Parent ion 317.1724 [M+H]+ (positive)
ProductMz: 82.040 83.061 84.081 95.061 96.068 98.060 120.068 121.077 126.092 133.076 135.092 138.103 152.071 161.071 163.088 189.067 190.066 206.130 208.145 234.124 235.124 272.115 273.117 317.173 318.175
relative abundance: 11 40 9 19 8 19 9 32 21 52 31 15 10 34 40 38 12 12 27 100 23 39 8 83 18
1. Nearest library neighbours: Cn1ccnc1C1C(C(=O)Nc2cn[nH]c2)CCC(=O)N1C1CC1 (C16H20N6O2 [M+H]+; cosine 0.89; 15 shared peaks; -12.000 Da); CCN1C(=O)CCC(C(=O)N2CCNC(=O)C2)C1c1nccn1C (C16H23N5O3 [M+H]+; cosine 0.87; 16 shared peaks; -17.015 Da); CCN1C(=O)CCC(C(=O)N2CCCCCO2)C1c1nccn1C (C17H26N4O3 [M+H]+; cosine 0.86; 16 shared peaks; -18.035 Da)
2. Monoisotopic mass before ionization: 316.1648
3. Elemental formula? C15H20N6O2
4. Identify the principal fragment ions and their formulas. 272.115 C13H14N5O2+, 234.124 C12H16N3O2+, 163.088 C9H11N2O+, 133.076 C8H9N2+, 83.061 C4H7N2+
5. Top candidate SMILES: CCN1C(=O)CCC(C(=O)Nc2cn[nH]c2)C1c1nccn1C
6. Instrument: Bruker timsTOF Pro 2
7. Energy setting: 20/40/60 eV combined
8. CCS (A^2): 177.8
